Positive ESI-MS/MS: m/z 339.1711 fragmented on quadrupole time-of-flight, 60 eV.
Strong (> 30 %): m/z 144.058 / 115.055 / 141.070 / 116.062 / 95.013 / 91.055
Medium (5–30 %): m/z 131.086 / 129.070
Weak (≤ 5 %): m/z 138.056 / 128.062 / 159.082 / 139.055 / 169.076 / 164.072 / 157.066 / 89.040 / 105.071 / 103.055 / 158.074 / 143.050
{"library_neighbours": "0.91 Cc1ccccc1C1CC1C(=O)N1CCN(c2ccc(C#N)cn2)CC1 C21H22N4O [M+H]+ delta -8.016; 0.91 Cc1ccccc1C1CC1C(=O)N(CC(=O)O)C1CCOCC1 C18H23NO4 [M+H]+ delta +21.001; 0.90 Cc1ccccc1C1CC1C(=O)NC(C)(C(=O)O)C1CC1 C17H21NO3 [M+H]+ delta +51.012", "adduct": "[M+H]+", "neutral_mass": "338.1630", "formula": "C20H22N2O3", "smiles": "Cc1ccccc1C1CC1C(=O)N1CCN(C(=O)c2ccco2)CC1"}
